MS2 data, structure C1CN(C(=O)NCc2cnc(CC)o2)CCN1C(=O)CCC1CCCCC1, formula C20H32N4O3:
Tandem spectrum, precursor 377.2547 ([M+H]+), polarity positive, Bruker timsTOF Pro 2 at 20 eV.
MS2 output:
Mass|Relative %|Ion
87.0927|24|C4H11N2+
110.0609|68|C6H8NO+
130.0983|18|C5H12N3O+
225.1970|30|C13H25N2O+
239.1509|18|C11H19N4O2+
251.1760|16|C14H23N2O2+
268.2025|100|C14H26N3O2+
377.2549|94|C20H33N4O3+
